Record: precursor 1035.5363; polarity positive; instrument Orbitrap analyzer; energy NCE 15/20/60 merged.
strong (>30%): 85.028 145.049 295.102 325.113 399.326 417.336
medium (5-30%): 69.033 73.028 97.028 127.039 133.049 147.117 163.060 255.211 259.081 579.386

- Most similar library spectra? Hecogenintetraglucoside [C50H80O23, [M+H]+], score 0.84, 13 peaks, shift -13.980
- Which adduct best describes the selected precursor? [M+H]+
- What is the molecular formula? C50H82O22
- Pathway/superclass/class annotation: Terpenoids / Steroids / Spirostane steroids
- Annotated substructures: alcohol; glycoside; steroid-type tetracycle
- Write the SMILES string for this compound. CC1CCC2(OC1)OC1CC3C4CCC5CC(OC6OC(CO)C(OC7OC(COC8OCC(O)C(O)C8O)C(OC8OC(CO)C(O)C(O)C8O)C(O)C7O)C(O)C6O)CCC5(C)C4CCC3(C)C1C2C
